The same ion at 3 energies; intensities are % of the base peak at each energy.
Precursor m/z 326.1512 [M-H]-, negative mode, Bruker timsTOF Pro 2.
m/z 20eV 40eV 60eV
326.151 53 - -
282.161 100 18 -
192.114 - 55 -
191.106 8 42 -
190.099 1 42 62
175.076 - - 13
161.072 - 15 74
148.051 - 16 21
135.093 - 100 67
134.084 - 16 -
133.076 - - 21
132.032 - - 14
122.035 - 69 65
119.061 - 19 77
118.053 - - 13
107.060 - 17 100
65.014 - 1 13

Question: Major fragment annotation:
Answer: 282.161 C17H20N3O-, 192.114 C10H14N3O-, 190.099 C10H12N3O-, 161.072 C9H9N2O-, 148.051 C7H6N3O-, 135.093 C8H11N2-, 133.076 C8H9N2-, 132.032 C7H4N2O-
Question: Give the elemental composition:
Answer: C18H21N3O3
Question: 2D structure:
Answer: Cc1ncc(C(=O)N(C)Cc2ccc(C(=O)O)cc2)c(C(C)C)n1
